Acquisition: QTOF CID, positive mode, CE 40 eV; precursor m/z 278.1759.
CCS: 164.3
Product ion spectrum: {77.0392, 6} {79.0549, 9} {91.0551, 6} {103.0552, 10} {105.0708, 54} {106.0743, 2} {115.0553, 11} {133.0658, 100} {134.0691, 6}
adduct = [M+H]+
formula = C16H23NO3
name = 2-ethyl-N-[3-hydroxy-2-(oxolan-3-yl)propyl]benzamide
smiles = CCc1ccccc1C(=O)NCC(CO)C1CCOC1
